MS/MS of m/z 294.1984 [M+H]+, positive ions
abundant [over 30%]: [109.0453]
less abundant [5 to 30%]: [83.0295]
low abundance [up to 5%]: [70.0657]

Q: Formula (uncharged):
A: C16H24FN3O
Q: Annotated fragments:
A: 109.0453 C7H6F+
Q: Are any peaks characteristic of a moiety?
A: 109.0453 = fluorobenzyl; 70.0657 = pyrrolinium (proline/pyrrolidine immonium)
Q: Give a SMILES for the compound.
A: CCNC(=O)N1CCC(NCC(C)c2ccc(F)cc2)C1
Q: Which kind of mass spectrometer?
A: Bruker timsTOF Pro 2
Q: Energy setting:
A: 60 eV
Q: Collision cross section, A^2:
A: 170.2
